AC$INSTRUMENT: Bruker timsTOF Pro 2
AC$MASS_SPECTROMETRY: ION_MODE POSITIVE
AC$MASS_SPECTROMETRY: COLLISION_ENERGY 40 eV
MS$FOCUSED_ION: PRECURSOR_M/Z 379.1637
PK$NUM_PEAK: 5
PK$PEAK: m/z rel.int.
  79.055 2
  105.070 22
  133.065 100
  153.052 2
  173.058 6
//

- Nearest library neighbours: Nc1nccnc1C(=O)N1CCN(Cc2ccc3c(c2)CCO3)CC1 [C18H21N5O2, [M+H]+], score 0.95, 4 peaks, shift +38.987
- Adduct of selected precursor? [M+H]+
- Top-ranked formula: C20H21F3N2O2
- List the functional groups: amide; benzene ring; trifluoromethyl
- Write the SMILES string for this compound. Cc1cc(C)cc(C(=O)NCC(=O)NC(C)c2cccc(C(F)(F)F)c2)c1
